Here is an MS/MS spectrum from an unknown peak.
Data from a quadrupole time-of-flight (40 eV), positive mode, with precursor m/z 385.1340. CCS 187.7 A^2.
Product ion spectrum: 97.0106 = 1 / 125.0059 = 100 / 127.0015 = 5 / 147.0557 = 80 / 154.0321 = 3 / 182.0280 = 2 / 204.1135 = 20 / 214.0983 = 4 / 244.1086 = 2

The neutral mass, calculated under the [M+H]+ assumption, is 385.1340 - 1.0073 = 384.1267 Da.
There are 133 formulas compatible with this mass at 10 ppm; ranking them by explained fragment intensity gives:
C16H21FN4O4S -0.1 ppm, 100%
C14H15F3N8O2 -0.7 ppm, 100%
C17H25N2O4PS -1.4 ppm, 100%
C18H25ClN2O3S -1.9 ppm, 100%
C19H20N4O3S +2.9 ppm, 100%
Spectrum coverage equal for C19H20N4O3S and C14H15F3N8O2. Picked C19H20N4O3S, +2.9 ppm, RDBE 12.
Major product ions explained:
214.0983 C12H12N3O+, loss of C7H9NO2S
204.1135 C11H14N3O+, loss of C8H7NO2S
154.0321 C7H8NOS+, loss of C12H13N3O2
147.0557 C8H7N2O+, loss of C11H14N2O2S
125.0059 C6H5OS+, loss of C13H16N4O2
Fragments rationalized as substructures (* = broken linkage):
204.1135 *N(CC)Cc1nc2ccccc2c(=O)[nH]1
154.0321 *CNC(=O)c1ccc(C)s1
147.0557 *c1nc2ccccc2c(=O)[nH]1
125.0059 *C(=O)c1ccc(C)s1
Final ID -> CCN(Cc1nc2ccccc2c(=O)[nH]1)C(=O)CNC(=O)c1ccc(C)s1 | C19H20N4O3S
